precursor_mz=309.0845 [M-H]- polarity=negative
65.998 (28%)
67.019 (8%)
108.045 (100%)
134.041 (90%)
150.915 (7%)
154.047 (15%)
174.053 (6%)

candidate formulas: C12H20ClFN2O2S (-0.1 ppm), C15H13F3N2O2 (-3.7 ppm), C11H9F3N8 (+5.0 ppm); 30 CHNOPSFCl formulas within 5 ppm
formula: C15H13F3N2O2
smiles: Cc1cc(NC(=O)C(C#N)=C(O)C2CC2)ccc1C(F)(F)F
name: Laflunimus
instrument: Orbitrap ID-X
collision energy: 60% (normalized)
